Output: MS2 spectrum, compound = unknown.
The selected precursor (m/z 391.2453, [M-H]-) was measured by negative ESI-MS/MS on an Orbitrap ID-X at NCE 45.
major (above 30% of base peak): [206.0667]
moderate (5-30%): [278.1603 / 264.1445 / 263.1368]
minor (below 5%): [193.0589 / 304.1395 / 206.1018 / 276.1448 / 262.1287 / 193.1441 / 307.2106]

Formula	C19H32N6O3
Class	Imidazopyrimidines / Purines and purine derivatives
Smiles	CC(C)CCNC(=O)Cn1c(NCCC(C)C)nc2c1c(=O)n(C)c(=O)n2C
